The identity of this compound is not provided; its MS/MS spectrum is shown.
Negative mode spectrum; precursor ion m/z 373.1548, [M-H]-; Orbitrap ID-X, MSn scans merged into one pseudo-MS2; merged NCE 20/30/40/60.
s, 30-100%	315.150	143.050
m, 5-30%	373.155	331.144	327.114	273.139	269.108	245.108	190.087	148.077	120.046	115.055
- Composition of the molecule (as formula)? C23H22N2O3
- 2D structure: CC(=O)N1CCCc2ccc(NC(=O)COc3ccc4ccccc4c3)cc21
